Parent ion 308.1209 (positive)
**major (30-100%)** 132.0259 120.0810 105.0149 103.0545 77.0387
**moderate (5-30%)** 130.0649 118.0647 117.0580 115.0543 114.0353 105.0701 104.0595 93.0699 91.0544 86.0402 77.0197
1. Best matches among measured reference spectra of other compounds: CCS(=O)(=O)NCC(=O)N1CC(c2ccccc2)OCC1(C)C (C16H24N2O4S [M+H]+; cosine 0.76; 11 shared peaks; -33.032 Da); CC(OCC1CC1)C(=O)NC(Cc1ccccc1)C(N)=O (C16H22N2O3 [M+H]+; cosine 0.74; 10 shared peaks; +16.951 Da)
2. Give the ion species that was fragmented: [M+H]+
3. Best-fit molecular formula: C15H15F2N3O2
4. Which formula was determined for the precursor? C15H16F2N3O2+
5. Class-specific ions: 91.0544 = benzyl/tropylium, 77.0387 = phenyl
6. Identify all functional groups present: lactam; tertiary amine; benzene ring; piperazine
7. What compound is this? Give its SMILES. c1(CN2CC(=O)NCC2c2ccccc2)ncoc1C(F)F
8. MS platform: Bruker timsTOF Pro 2
9. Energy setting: 60 eV
10. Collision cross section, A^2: 165.7
